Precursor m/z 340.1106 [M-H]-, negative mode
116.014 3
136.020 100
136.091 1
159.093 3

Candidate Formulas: C18H16FN3O3 (+0.9 ppm), C14H15N9S (+2.2 ppm), C18H16F5N (-7.1 ppm), C12H25Cl2N5S (-8.5 ppm); 63 CHNOPSFCl formulas within 10 ppm
Formula: C18H16FN3O3
Rdbe: 12
Smiles: N#Cc1ccc(OC2CCN(c3ccc(C(=O)O)cn3)CC2)c(F)c1
Instrument: Bruker timsTOF Pro 2
Collision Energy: 40 eV
Ccs: 196.5
